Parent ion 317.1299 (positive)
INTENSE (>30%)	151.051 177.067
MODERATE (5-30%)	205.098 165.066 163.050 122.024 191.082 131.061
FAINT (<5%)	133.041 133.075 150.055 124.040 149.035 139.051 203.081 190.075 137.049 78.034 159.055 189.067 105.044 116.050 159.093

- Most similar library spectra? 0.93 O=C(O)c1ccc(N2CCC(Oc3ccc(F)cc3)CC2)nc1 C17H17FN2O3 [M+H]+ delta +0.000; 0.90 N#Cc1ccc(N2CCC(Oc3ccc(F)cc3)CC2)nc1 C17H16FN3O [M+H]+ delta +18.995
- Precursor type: [M+H]+
- What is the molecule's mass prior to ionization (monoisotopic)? 316.1223
- Formula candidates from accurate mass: C17H17FN2O3 (+1.0 ppm), C11H18FN6O2P (+4.2 ppm), C13H26Cl2O4 (+5.7 ppm), C15H14F2N6 (-6.9 ppm), C10H20N8S2 (-8.3 ppm); 52 CHNOPSFCl formulas within 10 ppm
- Proposed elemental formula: C17H17FN2O3
- Which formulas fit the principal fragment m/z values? 205.098 C11H13N2O2+, 165.066 C8H9N2O2+, 163.050 C8H7N2O2+, 151.051 C7H7N2O2+, 150.055 C8H8NO2+, 133.075 C8H9N2+, 131.061 C8H7N2+, 122.024 C6H4NO2+
- SMILES: O=C(O)c1ccc(N2CCC(Oc3cccc(F)c3)CC2)nc1
- Instrument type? Bruker timsTOF Pro 2
- Which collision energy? 40 eV
- CCS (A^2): 178.3
